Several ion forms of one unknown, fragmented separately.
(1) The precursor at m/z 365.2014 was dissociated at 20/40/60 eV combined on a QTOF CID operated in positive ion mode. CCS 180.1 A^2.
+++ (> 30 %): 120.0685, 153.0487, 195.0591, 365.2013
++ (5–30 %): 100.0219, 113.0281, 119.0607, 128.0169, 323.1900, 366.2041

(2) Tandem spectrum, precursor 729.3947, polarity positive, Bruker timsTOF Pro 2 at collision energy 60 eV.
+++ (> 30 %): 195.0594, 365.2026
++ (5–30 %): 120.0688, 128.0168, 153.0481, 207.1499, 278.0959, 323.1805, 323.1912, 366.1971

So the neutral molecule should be 364.1941 from 365.2014 as [M+H]+; 364.1937 from 729.3947 as [2M+H]+.
Elemental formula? C18H28N4O2S. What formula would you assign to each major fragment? from the [M+H]+ precursor, 323.1900 C16H27N4OS+, 195.0591 C9H11N2OS+, 153.0487 C7H9N2S+, 120.0685 C7H8N2+, 100.0219 C4H6NS+. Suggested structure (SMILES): CC(=O)N(c1nc(CNC2CCC(=O)NC2C(C)(C)C)cs1)C1CC1.
